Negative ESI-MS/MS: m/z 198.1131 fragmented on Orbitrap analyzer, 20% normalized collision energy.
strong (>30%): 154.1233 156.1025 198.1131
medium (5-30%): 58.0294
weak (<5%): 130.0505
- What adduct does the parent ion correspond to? [M-H]-
- Exact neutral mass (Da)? 199.1208
- Which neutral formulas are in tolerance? C10H17NO3 (-2.3 ppm)
- What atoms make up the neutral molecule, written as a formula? C10H17NO3
- Which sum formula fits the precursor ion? C10H16NO3-
- What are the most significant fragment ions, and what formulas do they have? 156.1025 C8H14NO2-; 154.1233 C9H16NO-; 58.0294 C2H4NO-
- Propose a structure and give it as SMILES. CC(=O)NC1(C(=O)O)CCC(C)CC1
